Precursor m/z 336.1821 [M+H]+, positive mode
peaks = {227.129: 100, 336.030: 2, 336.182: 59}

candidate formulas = C19H21N5O (+0.6 ppm), C13H26ClF4N3 (-0.9 ppm), C19H29NS2 (+2.0 ppm), C16H22FN5O2 (-2.8 ppm), C18H25NO5 (+4.6 ppm); 14 CHNOPSFCl formulas within 5 ppm
formula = C19H21N5O
smiles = c1ccnc2ncnc(N3CCC(COc4ccnc(C)c4)CC3)c12
instrument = Orbitrap ID-X
collision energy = 20% (normalized)
